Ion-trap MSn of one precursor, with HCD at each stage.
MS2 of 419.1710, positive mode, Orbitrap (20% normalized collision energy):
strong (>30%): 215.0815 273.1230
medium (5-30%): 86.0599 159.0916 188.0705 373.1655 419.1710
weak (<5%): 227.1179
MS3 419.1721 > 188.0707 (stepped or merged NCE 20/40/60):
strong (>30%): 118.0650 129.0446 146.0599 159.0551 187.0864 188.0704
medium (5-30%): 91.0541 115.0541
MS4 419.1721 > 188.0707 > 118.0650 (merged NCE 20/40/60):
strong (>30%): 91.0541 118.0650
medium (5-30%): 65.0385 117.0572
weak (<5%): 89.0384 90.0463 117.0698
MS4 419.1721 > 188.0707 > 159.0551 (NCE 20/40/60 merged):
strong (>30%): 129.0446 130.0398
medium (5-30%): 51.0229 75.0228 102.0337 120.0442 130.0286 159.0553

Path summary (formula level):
C23H23N4O4+ -(C12H13N3O2)-> C11H10NO2+ -(C3H2O2)-> C8H8N+
{"adduct": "[M+H]+", "formula": "C23H22N4O4", "class": "Organic acids and derivatives > Carboxylic acids and derivatives", "smiles": "O=C(CCCn1cnc2ccccc2c1=O)NC(Cc1c[nH]c2ccccc12)C(=O)O"}
